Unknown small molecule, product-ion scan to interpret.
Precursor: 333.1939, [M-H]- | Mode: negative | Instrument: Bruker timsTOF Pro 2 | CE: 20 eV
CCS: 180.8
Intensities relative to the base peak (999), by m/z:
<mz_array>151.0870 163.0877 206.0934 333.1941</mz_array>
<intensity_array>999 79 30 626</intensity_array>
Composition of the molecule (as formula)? C17H26N4O3. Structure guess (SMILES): O=C(NCC1CCCOC1c1cn[nH]c1)N1CCC2CCC(O)C21.
